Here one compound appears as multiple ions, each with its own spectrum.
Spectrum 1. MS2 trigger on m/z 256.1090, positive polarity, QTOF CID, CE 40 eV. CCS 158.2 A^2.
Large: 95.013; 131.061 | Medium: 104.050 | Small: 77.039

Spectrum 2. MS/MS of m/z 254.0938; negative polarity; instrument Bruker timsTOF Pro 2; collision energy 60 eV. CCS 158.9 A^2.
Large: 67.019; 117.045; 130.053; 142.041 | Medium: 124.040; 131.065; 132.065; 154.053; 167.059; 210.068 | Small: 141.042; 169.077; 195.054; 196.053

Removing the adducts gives 255.1017 from 256.1090 as [M+H]+; 255.1011 from 254.0938 as [M-H]-.
1. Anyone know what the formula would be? C14H13N3O2
2. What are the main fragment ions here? from the [M-H]- precursor, 142.041 C8H4N3-; 130.053 C8H6N2-; 124.040 C6H6NO2-; 117.045 C7H5N2-; 67.019 C4H3O-
3. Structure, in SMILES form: CN(Cc1nc2ccccc2[nH]1)C(=O)c1ccoc1
4. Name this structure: N-[(1H-1,3-benzodiazol-2-yl)methyl]-N-methylfuran-3-carboxamide
